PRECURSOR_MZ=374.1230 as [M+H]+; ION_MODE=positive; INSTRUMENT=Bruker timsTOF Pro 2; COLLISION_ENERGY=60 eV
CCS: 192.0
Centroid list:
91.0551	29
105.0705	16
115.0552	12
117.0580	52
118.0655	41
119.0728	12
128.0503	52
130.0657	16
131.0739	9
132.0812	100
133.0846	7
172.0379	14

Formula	C18H14F3N5O
Smiles	c1cccc2c1CCN2C(=O)Cn1nnc(-c2cccc(C(F)(F)F)c2)n1
Name	1-(2,3-dihydro-1H-indol-1-yl)-2-{5-[3-(trifluoromethyl)phenyl]-2H-1,2,3,4-tetrazol-2-yl}ethan-1-one
